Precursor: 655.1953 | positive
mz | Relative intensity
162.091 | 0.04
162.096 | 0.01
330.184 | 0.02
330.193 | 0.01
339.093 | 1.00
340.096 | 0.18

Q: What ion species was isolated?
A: [2M+Na]+
Q: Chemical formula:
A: C14H15F3N2O3
Q: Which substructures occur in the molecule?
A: amide, alcohol, pyridine, pyrrolidine, trifluoromethyl
Q: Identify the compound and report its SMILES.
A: O=C(c1ccc(OCC(F)(F)F)cn1)N1CC(O)C2(CC2)C1
Q: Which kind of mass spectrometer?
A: Bruker timsTOF Pro 2
Q: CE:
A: 40 eV
Q: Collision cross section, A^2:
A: 253.6
